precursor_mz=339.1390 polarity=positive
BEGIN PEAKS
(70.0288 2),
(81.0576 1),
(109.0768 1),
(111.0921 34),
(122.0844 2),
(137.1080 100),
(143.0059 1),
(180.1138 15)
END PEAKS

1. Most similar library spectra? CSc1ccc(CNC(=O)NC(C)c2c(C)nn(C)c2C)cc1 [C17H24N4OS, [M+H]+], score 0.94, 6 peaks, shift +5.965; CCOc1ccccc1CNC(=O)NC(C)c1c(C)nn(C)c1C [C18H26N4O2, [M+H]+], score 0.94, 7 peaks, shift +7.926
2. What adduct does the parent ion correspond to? [M+H]+
3. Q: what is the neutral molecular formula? C16H20ClFN4O
4. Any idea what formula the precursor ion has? C16H21ClFN4O+
5. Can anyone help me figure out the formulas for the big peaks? 180.1138 C9H14N3O+; 111.0921 C6H11N2+
6. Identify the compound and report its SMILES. Cc1nn(C)c(C)c1C(C)NC(=O)NCc1ccc(F)c(Cl)c1
7. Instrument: Bruker timsTOF Pro 2
8. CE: 40 eV
9. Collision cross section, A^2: 170.8
